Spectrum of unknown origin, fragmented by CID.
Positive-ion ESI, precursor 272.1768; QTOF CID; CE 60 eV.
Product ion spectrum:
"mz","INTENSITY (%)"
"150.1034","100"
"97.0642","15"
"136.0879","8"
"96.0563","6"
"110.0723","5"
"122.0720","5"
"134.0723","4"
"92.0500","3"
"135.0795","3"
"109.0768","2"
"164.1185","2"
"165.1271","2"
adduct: [M+H]+
formula: C16H21N3O
smiles: Cc1cccc(OCc2nnc3n2CC(C)(C)CC3)c1
